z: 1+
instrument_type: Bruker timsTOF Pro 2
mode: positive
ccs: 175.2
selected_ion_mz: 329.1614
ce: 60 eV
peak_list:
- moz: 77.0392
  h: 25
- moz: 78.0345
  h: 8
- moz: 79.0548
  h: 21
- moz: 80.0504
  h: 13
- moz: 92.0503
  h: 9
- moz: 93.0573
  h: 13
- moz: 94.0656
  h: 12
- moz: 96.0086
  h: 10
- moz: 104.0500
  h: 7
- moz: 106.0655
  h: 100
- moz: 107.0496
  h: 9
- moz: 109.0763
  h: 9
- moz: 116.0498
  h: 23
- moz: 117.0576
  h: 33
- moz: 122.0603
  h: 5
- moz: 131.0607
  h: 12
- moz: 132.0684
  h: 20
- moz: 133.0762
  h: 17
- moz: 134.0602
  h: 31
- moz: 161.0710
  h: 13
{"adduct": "[M+H]+", "formula": "C17H20N4O3", "name": "N-(3-acetamidophenyl)-5-(piperidin-4-yl)-1,3-oxazole-4-carboxamide", "smiles": "CC(=O)Nc1cccc(NC(=O)c2ncoc2C2CCNCC2)c1"}
